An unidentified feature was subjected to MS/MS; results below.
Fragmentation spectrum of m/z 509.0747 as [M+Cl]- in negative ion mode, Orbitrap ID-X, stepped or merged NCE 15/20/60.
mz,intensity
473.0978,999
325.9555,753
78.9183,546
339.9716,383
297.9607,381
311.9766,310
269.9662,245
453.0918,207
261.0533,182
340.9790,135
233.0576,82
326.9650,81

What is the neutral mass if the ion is [M+Cl]-? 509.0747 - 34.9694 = 474.1053 Da.
Allowing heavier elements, C22H24BrFN4O2 fits at -2.9 ppm (RDBE 12).
MS2 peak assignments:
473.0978 C22H23BrFN4O2-, loss of hydrogen chloride (ClH)
453.0918 C22H22BrN4O2-, loss of ClFH2
339.9716 C15H7BrN3O2-, loss of C7H17ClFN
325.9555 C14H5BrN3O2-, loss of C8H19ClFN
311.9766 C14H7BrN3O-, loss of C8H17ClFNO
78.9183 Br-, loss of C22H24ClFN4O2; bromide
Putative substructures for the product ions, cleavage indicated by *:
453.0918 *c1cc(Br)ccc1Nc1ncnc2cc(OCC3CCN(C)CC3)c(OC)cc12
339.9716 *Oc1cc2ncnc(Nc3ccc(Br)cc3*)c2cc1OC
Assign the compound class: Benzodiazines
Hit: Vandetanib, C22H24BrFN4O2, COc1cc2c(Nc3ccc(Br)cc3F)ncnc2cc1OCC1CCN(C)CC1
